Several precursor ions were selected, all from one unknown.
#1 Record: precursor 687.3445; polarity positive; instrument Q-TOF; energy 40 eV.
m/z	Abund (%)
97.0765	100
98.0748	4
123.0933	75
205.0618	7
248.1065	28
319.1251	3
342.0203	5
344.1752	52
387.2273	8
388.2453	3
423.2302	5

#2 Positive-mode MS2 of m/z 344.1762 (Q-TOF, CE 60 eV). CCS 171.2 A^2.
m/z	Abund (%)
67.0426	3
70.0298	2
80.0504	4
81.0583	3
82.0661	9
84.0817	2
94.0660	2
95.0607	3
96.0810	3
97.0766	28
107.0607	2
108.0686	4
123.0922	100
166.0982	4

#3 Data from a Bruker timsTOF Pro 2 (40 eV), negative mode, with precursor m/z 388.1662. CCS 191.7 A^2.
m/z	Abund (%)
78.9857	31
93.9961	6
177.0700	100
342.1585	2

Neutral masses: 343.1686 from 687.3445 as [2M+H]+, 343.1689 from 344.1762 as [M+H]+, 343.1680 from 388.1662 as [M+HCOO]-.
FORMULA	C14H25N5O3S
FRAGMENTS	from the [M+H]+ precursor, 123.0922 C7H11N2+, 108.0686 C6H8N2+, 97.0766 C5H9N2+, 82.0661 C5H8N+, 80.0504 C5H6N+
SMILES	Cc1c(C(C)NC(=O)NC2CCN(S(C)(=O)=O)CC2)cnn1C
